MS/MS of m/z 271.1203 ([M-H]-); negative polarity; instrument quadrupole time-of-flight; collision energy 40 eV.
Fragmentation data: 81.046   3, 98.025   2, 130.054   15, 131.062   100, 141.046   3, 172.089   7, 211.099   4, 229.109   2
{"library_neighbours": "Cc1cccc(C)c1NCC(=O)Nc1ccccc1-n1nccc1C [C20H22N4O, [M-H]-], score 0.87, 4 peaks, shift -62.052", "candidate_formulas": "C14H16N4O2 (+0.9 ppm), C14H24OS2 (+2.6 ppm), C12H21N2O3P (-5.2 ppm), C9H16F4N4O (+5.7 ppm), C8H21ClN4O4 (+9.0 ppm); 21 CHNOPSFCl formulas within 10 ppm", "formula": "C14H16N4O2", "rdbe": "9", "smiles": "CC(=O)NCC(=O)Nc1ccccc1-n1nccc1C"}
